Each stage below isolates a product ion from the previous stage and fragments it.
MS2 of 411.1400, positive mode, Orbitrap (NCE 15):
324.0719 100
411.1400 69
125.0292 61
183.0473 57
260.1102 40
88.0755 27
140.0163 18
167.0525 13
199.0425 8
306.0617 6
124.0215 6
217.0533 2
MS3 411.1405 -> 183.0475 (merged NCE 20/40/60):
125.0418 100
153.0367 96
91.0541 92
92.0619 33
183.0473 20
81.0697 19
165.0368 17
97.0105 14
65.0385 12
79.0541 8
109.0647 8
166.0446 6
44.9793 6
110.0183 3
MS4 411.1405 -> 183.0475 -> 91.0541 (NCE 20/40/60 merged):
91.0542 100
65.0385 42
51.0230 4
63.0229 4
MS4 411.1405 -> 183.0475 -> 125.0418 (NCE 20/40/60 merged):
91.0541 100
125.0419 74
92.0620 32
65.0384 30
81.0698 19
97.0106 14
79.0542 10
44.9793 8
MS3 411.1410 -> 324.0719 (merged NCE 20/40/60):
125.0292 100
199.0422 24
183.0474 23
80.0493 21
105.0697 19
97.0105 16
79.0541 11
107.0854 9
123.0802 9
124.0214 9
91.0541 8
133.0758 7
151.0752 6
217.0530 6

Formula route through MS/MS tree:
C19H27N2O4S2+ -(C10H16N2O2S)-> C9H11O2S+ -(C2H4O2S)-> C7H7+
C19H27N2O4S2+ -(C10H16N2O2S)-> C9H11O2S+ -(C2H2O2)-> C7H9S+
C19H27N2O4S2+ -(C4H9NO)-> C15H18NO3S2+
{"adduct": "[M+H]+", "formula": "C19H26N2O4S2", "smiles": "O(C)c1cc(C)c(C)cc1S(=O)(=O)NCC(c1cccs1)N1CCOCC1"}
